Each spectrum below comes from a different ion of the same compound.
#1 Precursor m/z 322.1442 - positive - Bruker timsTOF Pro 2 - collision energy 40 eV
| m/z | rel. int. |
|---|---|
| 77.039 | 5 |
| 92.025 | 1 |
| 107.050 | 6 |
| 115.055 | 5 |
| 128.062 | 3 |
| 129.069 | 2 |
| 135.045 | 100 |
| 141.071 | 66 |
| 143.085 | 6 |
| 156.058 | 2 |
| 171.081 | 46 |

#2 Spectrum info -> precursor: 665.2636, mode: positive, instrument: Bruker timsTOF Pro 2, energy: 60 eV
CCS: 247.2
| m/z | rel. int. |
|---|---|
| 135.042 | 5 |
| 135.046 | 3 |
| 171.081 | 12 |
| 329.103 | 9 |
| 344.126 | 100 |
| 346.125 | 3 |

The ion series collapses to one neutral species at 321.1369 from 322.1442 as [M+H]+, 321.1372 from 665.2636 as [2M+Na]+.
1. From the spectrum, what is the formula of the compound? C20H19NO3
2. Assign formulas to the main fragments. from the [2M+Na]+ precursor, 344.126 C20H19NNaO3+; 171.081 C12H11O+
3. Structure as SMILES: COc1ccc(C(=O)NCc2c(OC)ccc3ccccc23)cc1
4. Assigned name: 4-methoxy-N-[(2-methoxynaphthalen-1-yl)methyl]benzamide
